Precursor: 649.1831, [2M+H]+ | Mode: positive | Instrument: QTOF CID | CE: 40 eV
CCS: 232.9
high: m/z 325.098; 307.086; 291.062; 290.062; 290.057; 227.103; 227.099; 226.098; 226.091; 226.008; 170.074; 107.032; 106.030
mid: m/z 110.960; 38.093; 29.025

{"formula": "C13H16N4O4S", "smiles": "NS(=O)(=O)c1nc(C(=O)NCC(O)C2CC2)n2ccccc12"}
